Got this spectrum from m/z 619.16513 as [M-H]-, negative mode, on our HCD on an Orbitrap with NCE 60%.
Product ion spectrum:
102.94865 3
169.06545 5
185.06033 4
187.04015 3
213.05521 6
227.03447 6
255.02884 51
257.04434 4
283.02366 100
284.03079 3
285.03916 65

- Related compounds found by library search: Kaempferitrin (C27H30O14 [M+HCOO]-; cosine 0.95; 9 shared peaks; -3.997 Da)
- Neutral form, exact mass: 620.1741
- What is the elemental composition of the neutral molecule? C29H32O15
- Label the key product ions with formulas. 285.03916 C15H9O6-; 284.03079 C15H8O6-; 283.02366 C15H7O6-; 257.04434 C14H9O5-; 255.02884 C14H7O5-
- Double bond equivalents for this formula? 14
- Class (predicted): Flavonoid glycosides
- Structural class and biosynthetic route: Shikimates and Phenylpropanoids > Flavonoids
- Assigned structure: CC(=O)OC1C(C)OC(Oc2c(-c3ccc(O)cc3)oc3cc(OC4OC(C)C(O)C(O)C4O)cc(O)c3c2=O)C(O)C1O
- What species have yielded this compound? Epimedium sutchuenense, Dryopteris crassirhizoma
